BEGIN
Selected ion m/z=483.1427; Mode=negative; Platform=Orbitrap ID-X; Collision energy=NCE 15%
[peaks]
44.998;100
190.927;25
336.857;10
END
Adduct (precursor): [M+HCOO]-. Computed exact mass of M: 438.1445. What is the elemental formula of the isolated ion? C23H28ClO9-. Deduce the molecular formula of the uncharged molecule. C22H27ClO7. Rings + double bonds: 9. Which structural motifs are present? alcohol; methoxy; benzene ring; aryl chloride. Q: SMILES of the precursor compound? CCOc1ccc(Cc2cc(C3(OC)OC(CO)C(O)C(O)C3O)ccc2Cl)cc1.
